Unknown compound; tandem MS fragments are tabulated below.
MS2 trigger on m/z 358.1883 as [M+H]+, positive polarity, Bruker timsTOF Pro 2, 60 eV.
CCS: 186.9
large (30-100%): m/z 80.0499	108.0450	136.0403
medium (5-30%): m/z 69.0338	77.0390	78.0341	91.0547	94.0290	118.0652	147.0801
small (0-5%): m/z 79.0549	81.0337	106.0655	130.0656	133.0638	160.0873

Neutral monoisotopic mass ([M+H]+): 358.1883 - 1.0073 = 357.1810 Da
We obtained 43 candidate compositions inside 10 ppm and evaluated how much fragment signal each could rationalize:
C15H24FN5O4 -0.6 ppm, 100%
C16H28N3O4P -2.0 ppm, 100%
C18H23N5O3 +2.6 ppm, 100%
Coverage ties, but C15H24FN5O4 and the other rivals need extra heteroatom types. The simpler C18H23N5O3 is right (+2.6 ppm; RDBE 10).
Here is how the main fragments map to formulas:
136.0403 C7H6NO2+, loss of C11H18N4O
108.0450 C6H6NO+, loss of C12H18N4O2
91.0547 C7H7+, loss of C11H17N5O3
80.0499 C5H6N+, loss of C13H18N4O3
78.0341 C5H4N+, loss of C13H20N4O3
Conclusion: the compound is COCc1n[nH]c(C2CN(C(=O)c3ncoc3C3CC3)CC2C2CC2)n1, formula C18H23N5O3.
